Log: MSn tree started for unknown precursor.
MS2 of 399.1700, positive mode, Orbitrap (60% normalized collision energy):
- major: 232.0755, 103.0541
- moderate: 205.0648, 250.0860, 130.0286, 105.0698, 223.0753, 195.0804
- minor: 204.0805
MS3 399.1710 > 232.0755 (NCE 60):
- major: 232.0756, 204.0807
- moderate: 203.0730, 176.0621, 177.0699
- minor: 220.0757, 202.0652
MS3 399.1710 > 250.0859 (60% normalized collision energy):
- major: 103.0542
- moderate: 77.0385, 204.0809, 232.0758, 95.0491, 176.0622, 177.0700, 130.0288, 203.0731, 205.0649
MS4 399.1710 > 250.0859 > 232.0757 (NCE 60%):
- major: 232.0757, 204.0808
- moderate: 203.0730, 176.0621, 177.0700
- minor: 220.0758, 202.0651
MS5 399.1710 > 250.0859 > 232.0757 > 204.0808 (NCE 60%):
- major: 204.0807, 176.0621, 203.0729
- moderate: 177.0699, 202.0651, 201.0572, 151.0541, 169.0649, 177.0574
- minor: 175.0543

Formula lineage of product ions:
C25H23N2O3+ -(C9H13NO2)-> C16H10NO+
C25H23N2O3+ -(C9H11NO)-> C16H12NO2+ -(H2O)-> C16H10NO+ -(CO)-> C15H10N+
Question: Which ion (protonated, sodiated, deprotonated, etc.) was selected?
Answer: [M+H]+
Question: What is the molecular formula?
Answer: C25H22N2O3
Question: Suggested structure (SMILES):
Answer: O=C(NCCc1ccccc1)C(Cc1ccccc1)N1C(=O)c2ccccc2C1=O
